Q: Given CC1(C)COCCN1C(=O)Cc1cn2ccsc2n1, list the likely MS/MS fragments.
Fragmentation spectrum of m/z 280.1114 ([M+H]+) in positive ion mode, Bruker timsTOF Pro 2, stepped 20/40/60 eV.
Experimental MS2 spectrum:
(280.1117,55) "C13H18N3O2S+"
(262.1016,4) "C13H16N3OS+"
(208.0548,64) "C9H10N3OS+"
(165.0130,12) "C7H5N2OS+"
(164.0284,4) "C7H6N3S+"
(137.0175,100) "C6H5N2S+"
(116.1075,4) "C6H14NO+"
(111.0018,21)
(110.0066,2)
Collision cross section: 164.5
